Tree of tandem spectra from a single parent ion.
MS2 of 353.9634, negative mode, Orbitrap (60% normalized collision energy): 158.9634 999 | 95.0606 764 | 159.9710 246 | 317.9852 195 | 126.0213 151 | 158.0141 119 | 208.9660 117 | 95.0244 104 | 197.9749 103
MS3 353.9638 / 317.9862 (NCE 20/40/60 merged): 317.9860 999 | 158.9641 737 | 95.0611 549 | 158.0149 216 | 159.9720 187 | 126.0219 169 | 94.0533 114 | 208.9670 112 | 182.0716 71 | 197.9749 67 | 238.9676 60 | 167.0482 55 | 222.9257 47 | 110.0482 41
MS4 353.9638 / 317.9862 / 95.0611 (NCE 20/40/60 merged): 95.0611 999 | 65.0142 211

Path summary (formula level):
C11H11Cl3N3O2S-, minus ClH gives C11H10Cl2N3O2S-, minus C6H3Cl2NO2S gives C5H7N2-
1. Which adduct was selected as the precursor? [M+Cl]-
2. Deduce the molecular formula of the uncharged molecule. C11H11Cl2N3O2S
3. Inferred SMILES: S(=O)(=O)(Nc1ccc(Cl)c(Cl)c1)c1cn(C)nc1C
